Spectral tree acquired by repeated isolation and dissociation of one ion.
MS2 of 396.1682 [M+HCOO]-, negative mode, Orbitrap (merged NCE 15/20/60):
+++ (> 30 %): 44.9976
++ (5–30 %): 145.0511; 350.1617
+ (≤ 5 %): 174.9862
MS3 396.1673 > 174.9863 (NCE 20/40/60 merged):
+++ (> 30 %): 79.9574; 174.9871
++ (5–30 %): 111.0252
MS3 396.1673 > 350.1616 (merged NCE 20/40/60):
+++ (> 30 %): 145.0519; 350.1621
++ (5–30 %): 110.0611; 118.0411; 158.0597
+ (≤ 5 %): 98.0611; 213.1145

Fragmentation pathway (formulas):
C20H22N5O4- -(CH2O2)-> C19H20N5O2-
Question: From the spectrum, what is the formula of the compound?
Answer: C19H21N5O2
Question: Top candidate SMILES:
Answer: Cc1ccc(CNC(=O)C2CCN(c3cnc4nccnc4c3)CC2)o1
Question: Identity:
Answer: N-[(5-METHYLFURAN-2-YL)METHYL]-1-{PYRIDO[2,3-B]PYRAZIN-7-YL}PIPERIDINE-4-CARBOXAMIDE
